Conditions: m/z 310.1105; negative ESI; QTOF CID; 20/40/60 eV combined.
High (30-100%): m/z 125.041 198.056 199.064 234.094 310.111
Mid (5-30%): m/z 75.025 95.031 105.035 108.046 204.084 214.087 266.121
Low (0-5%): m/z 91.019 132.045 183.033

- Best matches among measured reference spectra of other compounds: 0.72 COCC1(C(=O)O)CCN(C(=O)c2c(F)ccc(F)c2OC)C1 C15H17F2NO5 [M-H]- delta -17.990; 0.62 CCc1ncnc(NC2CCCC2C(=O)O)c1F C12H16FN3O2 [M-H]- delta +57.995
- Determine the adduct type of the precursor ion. [M-H]-
- Elemental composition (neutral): C15H18FNO5
- Moieties: carboxylic acid; amide; methoxy; benzene ring; pyrrolidine; aryl fluoride
- Any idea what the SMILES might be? COCC1(C(=O)O)CCN(C(=O)c2cccc(OC)c2F)C1
